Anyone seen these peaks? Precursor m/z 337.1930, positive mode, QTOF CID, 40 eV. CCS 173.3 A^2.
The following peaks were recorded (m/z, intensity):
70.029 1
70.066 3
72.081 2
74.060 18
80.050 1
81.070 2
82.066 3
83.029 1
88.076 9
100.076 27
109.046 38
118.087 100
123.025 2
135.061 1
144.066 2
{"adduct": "[M+H]+", "formula": "C18H25FN2O3", "precursor_ion": "C18H26FN2O3+", "fragments": "118.087 C5H12NO2+, 109.046 C7H6F+, 100.076 C5H10NO+, 88.076 C4H10NO+, 74.060 C3H8NO+, 70.066 C4H8N+", "groups": "alcohol, urea, benzene ring, morpholine, aryl fluoride", "smiles": "O=C(NCC1(c2ccc(F)cc2)CCCC1)N1CCOC(CO)C1"}
